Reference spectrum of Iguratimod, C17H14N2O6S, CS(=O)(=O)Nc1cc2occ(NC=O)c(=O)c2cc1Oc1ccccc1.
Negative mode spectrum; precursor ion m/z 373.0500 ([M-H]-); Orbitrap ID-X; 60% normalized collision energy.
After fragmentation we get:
- Tall, 30-100%: 265.061,267.076
- Medium, 5-30%: 78.985,175.027,190.037,212.071,250.050,251.058
